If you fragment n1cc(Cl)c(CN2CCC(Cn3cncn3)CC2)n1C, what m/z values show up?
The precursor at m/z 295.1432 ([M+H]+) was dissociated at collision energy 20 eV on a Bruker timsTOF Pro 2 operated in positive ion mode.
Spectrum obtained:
98.0970:7 129.0219:73 226.1112:100 295.1441:8
